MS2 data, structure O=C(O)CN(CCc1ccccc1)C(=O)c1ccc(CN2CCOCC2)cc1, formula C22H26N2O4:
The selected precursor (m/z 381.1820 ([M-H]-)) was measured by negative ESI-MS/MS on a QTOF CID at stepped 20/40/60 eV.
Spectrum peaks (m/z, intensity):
- 91.0556 120 (C7H7-)
- 176.1083 261 (C11H14NO-)
- 231.1140 90 (C13H15N2O2-)
- 233.1299 501 (C13H17N2O2-)
- 245.1303 189 (C14H17N2O2-)
- 277.1207 161 (C14H17N2O4-)
- 381.1827 999 (C22H25N2O4-)
CCS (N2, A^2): 208.6
